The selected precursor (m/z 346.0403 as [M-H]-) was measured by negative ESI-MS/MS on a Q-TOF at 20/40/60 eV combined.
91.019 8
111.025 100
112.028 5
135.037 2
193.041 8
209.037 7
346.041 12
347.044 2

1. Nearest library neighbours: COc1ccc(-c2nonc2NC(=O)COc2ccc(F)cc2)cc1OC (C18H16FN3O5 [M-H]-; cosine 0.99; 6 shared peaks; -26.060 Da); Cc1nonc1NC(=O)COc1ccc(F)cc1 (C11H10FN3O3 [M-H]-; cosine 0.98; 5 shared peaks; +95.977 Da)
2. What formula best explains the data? C16H11ClFN3O3
3. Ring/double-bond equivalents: 12
4. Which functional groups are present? amide; benzene ring; aryl fluoride; aryl chloride
5. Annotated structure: O=C(COc1ccc(F)cc1)Nc1nonc1-c1ccc(Cl)cc1
